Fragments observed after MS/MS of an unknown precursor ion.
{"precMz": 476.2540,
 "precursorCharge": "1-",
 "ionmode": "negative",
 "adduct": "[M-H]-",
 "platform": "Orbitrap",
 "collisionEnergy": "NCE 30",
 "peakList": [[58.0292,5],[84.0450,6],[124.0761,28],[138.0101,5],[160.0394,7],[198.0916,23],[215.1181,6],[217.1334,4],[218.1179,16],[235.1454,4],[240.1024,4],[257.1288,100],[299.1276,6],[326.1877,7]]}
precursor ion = C28H34N3O4-
formula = C28H35N3O4
class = Benzoic acids and derivatives
groups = amide, methoxy, benzene ring, piperidine
smiles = COc1ccc(C(=O)N(C2CCCC2)C2(C(=O)NCc3ccccc3)CCN(C(C)=O)CC2)cc1
name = 1-ACETYL-N-BENZYL-4-(N-CYCLOPENTYL4-METHOXYBENZAMIDO)PIPERIDINE-4-CARBOXAMIDE
